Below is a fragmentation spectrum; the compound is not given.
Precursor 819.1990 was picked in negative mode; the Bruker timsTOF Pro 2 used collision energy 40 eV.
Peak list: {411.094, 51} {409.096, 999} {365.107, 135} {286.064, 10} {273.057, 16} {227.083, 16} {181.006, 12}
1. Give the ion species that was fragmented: [2M-H]-
2. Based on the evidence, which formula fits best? C22H19ClN2O4
3. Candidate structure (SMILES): O=C(NC(Cc1cccc(Cl)c1)C(=O)O)c1cccc(OCc2cccnc2)c1
